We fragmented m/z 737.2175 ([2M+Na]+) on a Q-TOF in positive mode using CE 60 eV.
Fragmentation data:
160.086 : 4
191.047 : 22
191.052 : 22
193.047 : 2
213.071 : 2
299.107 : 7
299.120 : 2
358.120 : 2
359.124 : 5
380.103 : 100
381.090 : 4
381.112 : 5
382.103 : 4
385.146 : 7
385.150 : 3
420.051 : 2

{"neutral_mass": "357.1147", "formula": "C18H19N3O3S", "groups": "phenol, thioether, benzene ring", "smiles": "CCn1c(SCc2cc(=O)oc3c(C)c(O)ccc23)nnc1C1CC1", "name": "4-{[(5-cyclopropyl-4-ethyl-4H-1,2,4-triazol-3-yl)sulfanyl]methyl}-7-hydroxy-8-methyl-2H-chromen-2-one"}
